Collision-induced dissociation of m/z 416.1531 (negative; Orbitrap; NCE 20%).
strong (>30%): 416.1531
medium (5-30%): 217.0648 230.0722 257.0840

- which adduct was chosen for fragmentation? [M-H]-
- Candidate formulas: C23H20FN5O2 (+0.7 ppm), C16H30Cl2FN3O4 (+1.5 ppm), C15H24FN7O4S (+2.2 ppm), C22H25ClFN3O2 (-3.7 ppm), C22H24FNO6 (+3.9 ppm); 70 CHNOPSFCl formulas within 5 ppm
- Anyone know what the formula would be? C23H20FN5O2
- Substructure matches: amide, benzene ring, imidazole, aryl fluoride
- Compound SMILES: Cc1nc(-c2noc(-c3ccc(F)cc3)n2)cn1CC(=O)Nc1ccc2c(c1)CCC2
